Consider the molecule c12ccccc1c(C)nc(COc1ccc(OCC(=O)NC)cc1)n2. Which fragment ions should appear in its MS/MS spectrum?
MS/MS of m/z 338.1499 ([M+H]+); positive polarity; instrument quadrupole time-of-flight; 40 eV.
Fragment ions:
m=265.097 i=5 / m=249.103 i=8 / m=237.103 i=3 / m=221.108 i=2 / m=209.108 i=2 / m=183.092 i=3 / m=158.084 i=100 / m=157.077 i=3 / m=143.061 i=7 / m=118.065 i=3 / m=117.058 i=6 / m=116.050 i=6
